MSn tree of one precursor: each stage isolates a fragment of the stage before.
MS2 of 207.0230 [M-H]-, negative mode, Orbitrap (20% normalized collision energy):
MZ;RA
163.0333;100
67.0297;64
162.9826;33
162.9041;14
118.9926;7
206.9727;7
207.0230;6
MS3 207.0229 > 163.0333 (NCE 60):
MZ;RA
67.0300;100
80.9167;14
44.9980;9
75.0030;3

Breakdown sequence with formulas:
C9H7N2O2S- -(CO2)-> C8H7N2S-
Formula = C9H8N2O2S
Smiles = C(c1ccc(C(=O)O)s1)n1cccn1
